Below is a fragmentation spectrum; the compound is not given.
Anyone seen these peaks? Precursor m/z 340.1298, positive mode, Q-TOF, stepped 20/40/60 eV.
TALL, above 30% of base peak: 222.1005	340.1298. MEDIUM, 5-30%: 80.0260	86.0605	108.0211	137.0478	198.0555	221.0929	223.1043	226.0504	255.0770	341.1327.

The [M+H]+ assignment implies a neutral mass of 340.1298 - 1.0073 = 339.1225 Da.
For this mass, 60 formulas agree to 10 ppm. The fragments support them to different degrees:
C11H17N9O2S -0.2 ppm, 91%
C18H17N3O4 +1.8 ppm, 91%
C12H18N7O3P +4.9 ppm, 91%
C11H14FN9O3 +6.4 ppm, 91%
Result: C18H17N3O4 (+1.8 ppm, RDBE 12). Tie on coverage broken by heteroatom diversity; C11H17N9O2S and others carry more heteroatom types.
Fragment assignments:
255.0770 C14H11N2O3+, loss of C4H7NO
226.0504 C13H8NO3+, loss of C5H10N2O
221.0929 C11H13N2O3+, loss of C7H5NO
198.0555 C12H8NO2+, loss of C6H10N2O2
137.0478 C7H7NO2+, loss of C11H11N2O2
Here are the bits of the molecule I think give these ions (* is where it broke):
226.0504 *C(=O)c1ccc(COc2ccccc2C#N)o1
221.0929 *Cc1ccc(C(=O)N2CC(C(=O)NC)C2)o1
198.0555 *c1ccc(COc2ccccc2C#N)o1
So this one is 1-{5-[(2-cyanophenoxy)methyl]furan-2-carbonyl}-N-methylazetidine-3-carboxamide, C18H17N3O4, with SMILES CNC(=O)C1CN(C(=O)c2ccc(COc3ccccc3C#N)o2)C1.
